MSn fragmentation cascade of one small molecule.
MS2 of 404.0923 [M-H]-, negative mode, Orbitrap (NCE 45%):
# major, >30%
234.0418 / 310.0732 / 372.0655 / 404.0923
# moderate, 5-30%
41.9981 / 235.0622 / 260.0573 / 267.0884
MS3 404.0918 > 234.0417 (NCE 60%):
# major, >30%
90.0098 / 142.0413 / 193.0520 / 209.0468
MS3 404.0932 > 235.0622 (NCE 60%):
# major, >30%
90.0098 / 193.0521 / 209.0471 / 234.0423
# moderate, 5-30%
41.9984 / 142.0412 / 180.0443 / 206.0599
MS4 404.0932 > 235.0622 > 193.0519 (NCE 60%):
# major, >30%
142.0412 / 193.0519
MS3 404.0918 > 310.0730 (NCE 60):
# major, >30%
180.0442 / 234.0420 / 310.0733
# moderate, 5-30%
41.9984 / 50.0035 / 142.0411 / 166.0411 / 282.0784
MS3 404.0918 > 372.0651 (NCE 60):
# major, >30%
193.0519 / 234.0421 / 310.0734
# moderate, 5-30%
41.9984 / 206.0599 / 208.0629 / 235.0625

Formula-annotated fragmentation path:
C21H15ClN5O2- -(C9H11ClO)-> C12H4N5O-
C21H15ClN5O2- -(C8H8ClNO)-> C13H7N4O- -(C2H2O)-> C11H5N4-
C21H15ClN5O2- -(C3H7ClO)-> C18H8N5O-
C21H15ClN5O2- -(CH4O)-> C20H11ClN5O-
{"formula": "C21H16ClN5O2", "smiles": "Clc1ccccc1C(=O)Nc1c(C#N)c2nc3ccccc3nc2n1CCOC"}
